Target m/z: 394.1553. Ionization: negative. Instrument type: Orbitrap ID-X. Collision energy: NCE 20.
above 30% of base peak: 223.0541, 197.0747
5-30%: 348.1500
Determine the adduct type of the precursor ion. [M+HCOO]-
Formula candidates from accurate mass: C16H23N5O2S (-0.4 ppm), C16H29ClNO3P (-0.7 ppm), C14H17F2N9 (-1.1 ppm), C12H26ClF2N3O4 (-2.6 ppm); 24 CHNOPSFCl formulas within 5 ppm
Formula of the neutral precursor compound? C16H23N5O2S
Peak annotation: 348.1500 C16H22N5O2S-; 223.0541 C10H11N2O2S-; 197.0747 C9H13N2OS-
Neutral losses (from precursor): CH2O2 (formic acid from the adduct) to 348.1500
Can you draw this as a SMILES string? CCCn1nccc1NC(=O)NC(CC)C(=O)NCc1cccs1
